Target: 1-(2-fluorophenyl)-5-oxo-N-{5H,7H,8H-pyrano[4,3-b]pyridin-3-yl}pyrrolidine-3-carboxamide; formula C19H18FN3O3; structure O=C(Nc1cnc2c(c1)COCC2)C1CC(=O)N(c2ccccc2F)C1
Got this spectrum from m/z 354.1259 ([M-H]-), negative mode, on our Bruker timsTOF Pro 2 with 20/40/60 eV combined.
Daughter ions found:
Large, over 30% at m/z 231.079 [C12H11N2O3-].
Medium, 5 to 30% at m/z 134.061 [C8H8NO-], 173.073, 203.082 [C11H11N2O2-].
Small, up to 5% at m/z 132.044 [C8H6NO-], 144.047, 354.126 [C19H17FN3O3-].
CCS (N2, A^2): 201.4
